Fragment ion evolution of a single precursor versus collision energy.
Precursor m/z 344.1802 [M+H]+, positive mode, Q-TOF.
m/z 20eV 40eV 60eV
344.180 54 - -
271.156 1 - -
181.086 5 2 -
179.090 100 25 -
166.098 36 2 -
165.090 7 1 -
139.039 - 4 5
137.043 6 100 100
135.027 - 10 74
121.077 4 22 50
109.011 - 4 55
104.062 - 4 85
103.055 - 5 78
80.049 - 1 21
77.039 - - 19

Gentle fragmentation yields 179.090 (C11H15S+) as the main ion, while stronger fragmentation makes 137.043 (C8H9S+) the main ion.
fragments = 179.090 C11H15S+; 166.098 C8H12N3O+; 137.043 C8H9S+; 135.027 C8H7S+; 121.077 C7H9N2+; 109.011 C6H5S+; 104.062 C8H8+; 103.055 C8H7+
formula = C19H25N3OS
smiles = CC(C)Sc1ccc(C(C)NC(=O)N(C)Cc2ccncc2)cc1
